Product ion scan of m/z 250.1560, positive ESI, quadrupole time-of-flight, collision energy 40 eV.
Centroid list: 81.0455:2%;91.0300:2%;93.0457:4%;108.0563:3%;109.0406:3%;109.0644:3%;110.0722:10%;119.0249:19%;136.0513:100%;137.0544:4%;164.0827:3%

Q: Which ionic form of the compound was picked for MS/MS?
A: [M+H]+
Q: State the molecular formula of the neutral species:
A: C13H19N3O2
Q: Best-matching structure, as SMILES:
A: CC(C)C1OCCC1C(=O)Nc1ccc(N)nc1
